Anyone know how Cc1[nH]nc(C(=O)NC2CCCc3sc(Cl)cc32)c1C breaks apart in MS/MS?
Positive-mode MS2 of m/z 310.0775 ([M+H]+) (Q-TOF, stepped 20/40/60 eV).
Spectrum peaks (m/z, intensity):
dominant (over 30%):
171.0044
intermediate (5 to 30%):
97.0611 137.0035 169.1066 234.1011
